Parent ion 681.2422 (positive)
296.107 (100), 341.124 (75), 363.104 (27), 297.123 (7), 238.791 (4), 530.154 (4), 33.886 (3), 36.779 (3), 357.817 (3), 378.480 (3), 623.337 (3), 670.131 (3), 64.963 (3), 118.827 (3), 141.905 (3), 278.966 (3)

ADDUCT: [2M+H]+
FORMULA: C16H21ClN2O4
INSTRUMENT: Bruker timsTOF Pro 2
COLLISION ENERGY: stepped 20/40/60 eV
CCS: 233.5
